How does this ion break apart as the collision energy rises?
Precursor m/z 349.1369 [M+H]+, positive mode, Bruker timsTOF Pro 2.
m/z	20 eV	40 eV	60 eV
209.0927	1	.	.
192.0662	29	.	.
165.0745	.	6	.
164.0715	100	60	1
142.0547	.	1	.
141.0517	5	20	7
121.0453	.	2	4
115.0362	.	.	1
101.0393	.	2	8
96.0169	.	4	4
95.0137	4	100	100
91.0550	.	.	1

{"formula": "C18H18F2N2O3", "smiles": "CC(NC(=O)C1CCCN1C(=O)c1ccco1)c1ccc(F)c(F)c1"}
